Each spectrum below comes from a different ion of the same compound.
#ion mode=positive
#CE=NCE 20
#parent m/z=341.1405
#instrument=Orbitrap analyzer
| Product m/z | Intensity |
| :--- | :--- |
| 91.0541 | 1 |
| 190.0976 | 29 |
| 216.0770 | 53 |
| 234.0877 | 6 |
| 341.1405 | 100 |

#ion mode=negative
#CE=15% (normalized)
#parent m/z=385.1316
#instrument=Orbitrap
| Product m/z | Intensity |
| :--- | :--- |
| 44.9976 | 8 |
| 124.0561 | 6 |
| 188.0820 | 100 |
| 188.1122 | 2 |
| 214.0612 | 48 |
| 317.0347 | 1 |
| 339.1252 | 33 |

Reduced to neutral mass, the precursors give 340.1332 from 341.1405 as [M+H]+, 340.1334 from 385.1316 as [M+HCOO]-.
Molecular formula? C18H17FN4O2
Assign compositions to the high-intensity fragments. from the [M+H]+ precursor, 216.0770 C11H10N3O2+; 190.0976 C10H12N3O+
Resolved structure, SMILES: Cc1ccn2c(=O)c(NC(=O)Nc3ccc(C)c(F)c3)c(C)nc2c1
